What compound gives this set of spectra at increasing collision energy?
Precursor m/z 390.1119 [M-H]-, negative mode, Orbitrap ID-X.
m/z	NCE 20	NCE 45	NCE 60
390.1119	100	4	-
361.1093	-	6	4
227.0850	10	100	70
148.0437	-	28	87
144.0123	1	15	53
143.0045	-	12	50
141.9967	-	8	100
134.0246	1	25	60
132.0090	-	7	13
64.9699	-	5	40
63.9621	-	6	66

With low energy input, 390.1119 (C18H20N3O5S-) is the prominent product ion; with high energy input, 141.9967 (C5H4NO2S-) is.
FRAGMENTS: 227.0850 C10H15N2O2S-, 148.0437 C5H10NO2S-, 144.0123 C5H6NO2S-, 143.0045 C5H5NO2S-, 141.9967 C5H4NO2S-, 134.0246 C7H4NO2-, 132.0090 C7H2NO2-, 64.9699 HO2S-
FORMULA: C18H21N3O5S
SMILES: Cn1cc(S(=O)(=O)N2CCCCC2)cc1C(=O)Nc1ccc2c(c1)OCO2
